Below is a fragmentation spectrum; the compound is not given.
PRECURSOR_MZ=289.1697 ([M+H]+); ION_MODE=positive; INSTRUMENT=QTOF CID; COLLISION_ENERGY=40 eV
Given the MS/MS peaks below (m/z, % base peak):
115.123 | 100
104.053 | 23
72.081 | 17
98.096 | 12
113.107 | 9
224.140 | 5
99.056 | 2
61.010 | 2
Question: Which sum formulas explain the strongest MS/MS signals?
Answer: 224.140 C11H18N3O2+; 115.123 C6H15N2+; 113.107 C6H13N2+; 104.053 C4H10NS+; 98.096 C6H12N+; 72.081 C4H10N+
Question: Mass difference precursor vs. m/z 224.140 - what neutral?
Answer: CH7NS
Question: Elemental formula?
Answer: C12H24N4O2S
Question: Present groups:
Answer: amide; tertiary amine; urea; thioether; piperazine
Question: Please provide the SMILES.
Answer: CSCCC(NC(N)=O)C(=O)N1CCN(C)CC1C
